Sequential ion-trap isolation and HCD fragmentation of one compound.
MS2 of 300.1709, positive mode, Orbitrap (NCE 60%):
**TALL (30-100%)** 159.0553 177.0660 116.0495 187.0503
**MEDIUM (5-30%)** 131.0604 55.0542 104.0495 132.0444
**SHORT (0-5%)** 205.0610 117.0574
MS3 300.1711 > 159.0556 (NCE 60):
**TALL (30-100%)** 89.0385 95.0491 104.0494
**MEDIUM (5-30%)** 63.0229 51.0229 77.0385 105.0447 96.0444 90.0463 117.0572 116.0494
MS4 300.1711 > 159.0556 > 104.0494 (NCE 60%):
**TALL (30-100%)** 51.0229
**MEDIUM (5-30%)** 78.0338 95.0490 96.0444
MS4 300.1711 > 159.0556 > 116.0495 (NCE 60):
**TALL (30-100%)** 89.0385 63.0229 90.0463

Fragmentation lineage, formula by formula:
C17H22N3O2+ -(C8H15NO)-> C9H7N2O+ -(C2HNO)-> C7H6N+
C17H22N3O2+ -(C8H15NO)-> C9H7N2O+ -(CHNO)-> C8H6N+
Question: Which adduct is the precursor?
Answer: [M+H]+
Question: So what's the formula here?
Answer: C17H21N3O2
Question: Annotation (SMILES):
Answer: CC1CCCN(C(=O)c2cccc(-n3cc[nH]c3=O)c2)CC1
